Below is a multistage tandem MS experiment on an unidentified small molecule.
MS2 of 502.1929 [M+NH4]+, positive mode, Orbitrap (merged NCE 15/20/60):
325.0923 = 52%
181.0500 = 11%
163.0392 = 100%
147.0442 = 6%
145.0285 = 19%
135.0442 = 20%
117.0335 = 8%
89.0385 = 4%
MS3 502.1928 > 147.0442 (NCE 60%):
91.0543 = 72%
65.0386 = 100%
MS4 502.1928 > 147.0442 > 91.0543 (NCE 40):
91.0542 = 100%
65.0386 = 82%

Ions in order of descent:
C22H32NO12+ -(C13H25NO10)-> C9H7O2+ -(C2O2)-> C7H7+
formula: C22H28O12
smiles: CC(COC1OC(COC(=O)C=Cc2ccc(O)c(O)c2)C(O)C(O)C1O)C1(O)COC(=O)C1
